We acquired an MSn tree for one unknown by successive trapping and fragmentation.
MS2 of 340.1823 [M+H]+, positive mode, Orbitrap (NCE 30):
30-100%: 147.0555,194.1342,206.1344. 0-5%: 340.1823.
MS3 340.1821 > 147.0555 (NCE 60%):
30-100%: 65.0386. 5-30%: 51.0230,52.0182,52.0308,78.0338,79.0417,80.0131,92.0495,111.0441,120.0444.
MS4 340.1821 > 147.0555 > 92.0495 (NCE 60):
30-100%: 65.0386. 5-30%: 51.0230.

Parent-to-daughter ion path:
C20H23FN3O+ -(C12H16FN)-> C8H7N2O+ -(C2HNO)-> C6H6N+
Chemical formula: C20H22FN3O
Which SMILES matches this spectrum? Oc1ccc2nc(CN3CCC(Cc4ccccc4F)CC3)[nH]c2c1
